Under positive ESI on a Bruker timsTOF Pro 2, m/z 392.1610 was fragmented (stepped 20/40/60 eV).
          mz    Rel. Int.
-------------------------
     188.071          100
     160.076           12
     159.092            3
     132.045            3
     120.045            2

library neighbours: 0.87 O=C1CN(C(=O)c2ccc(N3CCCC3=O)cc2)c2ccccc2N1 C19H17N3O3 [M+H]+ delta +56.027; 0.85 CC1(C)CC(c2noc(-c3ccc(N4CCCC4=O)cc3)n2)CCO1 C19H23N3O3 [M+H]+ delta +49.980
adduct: [M+H]+
candidate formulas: C22H21N3O4 (+1.3 ppm), C23H22FN3S (+4.8 ppm), C16H30N3O2PS2 (+5.2 ppm), C22H22ClN5 (-6.8 ppm); 113 CHNOPSFCl formulas within 10 ppm
formula: C22H21N3O4
fragments: 188.071 C11H10NO2+; 160.076 C10H10NO+
diagnostic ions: 159.092 = tryptophan immonium
groups: carboxylic acid, amide, lactam, benzene ring, indole
smiles: O=C(NC(Cc1c[nH]c2ccccc12)C(=O)O)c1ccc(N2CCCC2=O)cc1
